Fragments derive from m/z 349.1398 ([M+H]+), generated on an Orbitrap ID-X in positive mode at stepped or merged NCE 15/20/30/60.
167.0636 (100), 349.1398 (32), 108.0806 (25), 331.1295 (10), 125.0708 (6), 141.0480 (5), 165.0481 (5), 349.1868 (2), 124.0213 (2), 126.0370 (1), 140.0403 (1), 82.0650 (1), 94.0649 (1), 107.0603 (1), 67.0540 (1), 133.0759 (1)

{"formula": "C18H24N2OS2", "fragments": "331.1295 C18H23N2S2+; 167.0636 C8H11N2S+; 165.0481 C8H9N2S+; 141.0480 C6H9N2S+", "smiles": "Cc1cc(C)nc(SCC[S+]([O-])c2ccc(C(C)(C)C)cc2)n1"}
